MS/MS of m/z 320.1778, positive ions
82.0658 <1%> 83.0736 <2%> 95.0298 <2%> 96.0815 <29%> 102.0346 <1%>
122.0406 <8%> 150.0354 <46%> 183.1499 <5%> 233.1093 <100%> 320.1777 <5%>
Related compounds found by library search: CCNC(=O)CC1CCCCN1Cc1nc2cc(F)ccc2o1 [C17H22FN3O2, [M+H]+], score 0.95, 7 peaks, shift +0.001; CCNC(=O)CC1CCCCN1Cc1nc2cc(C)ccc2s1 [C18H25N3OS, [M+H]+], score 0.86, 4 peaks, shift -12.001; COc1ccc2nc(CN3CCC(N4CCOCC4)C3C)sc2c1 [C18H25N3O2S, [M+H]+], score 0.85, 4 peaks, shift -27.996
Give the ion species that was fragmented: [M+H]+
Which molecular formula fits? C17H22FN3O2
Formula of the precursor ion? C17H23FN3O2+
Interpreted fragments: 233.1093 C13H14FN2O+, 183.1499 C10H19N2O+, 150.0354 C8H5FNO+, 122.0406 C7H5FN+, 96.0815 C6H10N+
Output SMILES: CCNC(=O)CC1CCCCN1Cc1nc2ccc(F)cc2o1
Name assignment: N-ethyl-2-{1-[(6-fluoro-1,3-benzoxazol-2-yl)methyl]piperidin-2-yl}acetamide
Which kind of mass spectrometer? Bruker timsTOF Pro 2
Collision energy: stepped 20/40/60 eV
CCS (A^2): 177.9
